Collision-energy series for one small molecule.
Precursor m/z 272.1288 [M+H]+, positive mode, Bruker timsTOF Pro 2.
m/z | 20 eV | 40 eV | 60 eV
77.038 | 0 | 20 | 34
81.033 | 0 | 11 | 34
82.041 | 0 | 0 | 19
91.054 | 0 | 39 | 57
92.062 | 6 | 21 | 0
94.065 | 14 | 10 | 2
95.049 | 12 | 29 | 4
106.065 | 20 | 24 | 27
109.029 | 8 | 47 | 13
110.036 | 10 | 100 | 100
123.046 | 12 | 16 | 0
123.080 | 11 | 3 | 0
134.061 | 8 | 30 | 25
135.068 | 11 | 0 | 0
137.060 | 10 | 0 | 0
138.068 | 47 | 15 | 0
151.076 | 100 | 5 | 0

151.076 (C9H11O2+) dominates at low energy and 110.036 (C6H6O2+) at high energy.
Q: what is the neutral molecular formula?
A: C16H17NO3
Q: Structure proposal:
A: CCOc1ccc(OCC(=O)Nc2ccccc2)cc1
